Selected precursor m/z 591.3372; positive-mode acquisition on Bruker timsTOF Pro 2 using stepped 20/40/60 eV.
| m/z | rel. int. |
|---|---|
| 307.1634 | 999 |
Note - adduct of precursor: [2M+Na]+
Which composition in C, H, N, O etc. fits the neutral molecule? C14H24N2O4
Fragmentation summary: 307.1634 C14H24N2NaO4+
